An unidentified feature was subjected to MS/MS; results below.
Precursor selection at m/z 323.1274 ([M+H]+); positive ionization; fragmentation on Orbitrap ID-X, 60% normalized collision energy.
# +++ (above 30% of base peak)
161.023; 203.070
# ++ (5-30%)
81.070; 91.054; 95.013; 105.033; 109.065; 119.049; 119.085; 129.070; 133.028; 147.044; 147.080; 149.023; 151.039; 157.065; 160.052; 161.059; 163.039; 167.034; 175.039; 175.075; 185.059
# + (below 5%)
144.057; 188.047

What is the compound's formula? C20H18O4
Assigned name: Isobavachromene
Inferred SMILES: CC1(C)C=Cc2c(ccc(C(=O)C=Cc3ccc(O)cc3)c2O)O1
Reported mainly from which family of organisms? Moraceae
